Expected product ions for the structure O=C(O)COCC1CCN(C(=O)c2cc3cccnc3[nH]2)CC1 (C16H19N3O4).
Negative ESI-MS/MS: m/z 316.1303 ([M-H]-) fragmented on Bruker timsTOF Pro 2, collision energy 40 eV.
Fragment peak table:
+++, > 30 %: [117.046,272.140]
++, 5–30 %: [75.009,160.052,172.098,240.114,242.130,258.125]
+, ≤ 5 %: [116.038,145.041,270.125,316.131]
CCS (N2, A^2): 188.1
